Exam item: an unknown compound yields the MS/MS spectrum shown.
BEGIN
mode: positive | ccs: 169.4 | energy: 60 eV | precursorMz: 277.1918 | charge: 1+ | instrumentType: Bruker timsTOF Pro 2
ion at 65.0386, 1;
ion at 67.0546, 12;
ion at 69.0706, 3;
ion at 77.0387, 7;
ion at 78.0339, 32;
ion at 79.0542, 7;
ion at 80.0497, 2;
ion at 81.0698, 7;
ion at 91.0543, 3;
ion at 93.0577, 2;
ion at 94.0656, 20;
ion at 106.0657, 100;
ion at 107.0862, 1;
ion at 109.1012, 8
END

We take [M+H]+, so the intact neutral weighs 277.1918 - 1.0073 = 276.1845 Da.
Within 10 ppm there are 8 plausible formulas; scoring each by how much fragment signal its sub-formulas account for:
C9H24N8S +0.2 ppm, 31%
C13H25FN2O3 -1.4 ppm, 64%
C16H24N2O2 +2.7 ppm, 100%
C9H21FN8O +8.3 ppm, 80%
Most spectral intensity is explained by C16H24N2O2; it sits at +2.7 ppm with RDBE 6.
What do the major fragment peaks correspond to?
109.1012 C8H13+, loss of C8H12N2O2
106.0657 C7H8N+, loss of C9H17NO2
94.0656 C6H8N+, loss of C10H17NO2
81.0698 C6H9+, loss of C10H16N2O2
79.0542 C6H7+, loss of C10H18N2O2
78.0339 C5H4N+, loss of C11H21NO2
67.0546 C5H7+, loss of C11H18N2O2
Parts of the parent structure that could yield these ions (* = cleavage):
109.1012 *C1(*)CCCC(C)(C)C1
106.0657 *CCc1ccccn1
94.0656 *Cc1ccccn1
78.0339 *c1ccccn1
Identified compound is 1-hydroxy-3,3-dimethyl-N-[2-(pyridin-2-yl)ethyl]cyclohexane-1-carboxamide; C16H24N2O2; CC1(C)CCCC(O)(C(=O)NCCc2ccccn2)C1
Stereo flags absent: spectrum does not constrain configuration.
